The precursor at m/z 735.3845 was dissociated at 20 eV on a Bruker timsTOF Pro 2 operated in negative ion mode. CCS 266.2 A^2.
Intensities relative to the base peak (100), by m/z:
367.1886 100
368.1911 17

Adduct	[2M-H]-
Formula	C19H24N6O2
Precursor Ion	C38H47N12O4-
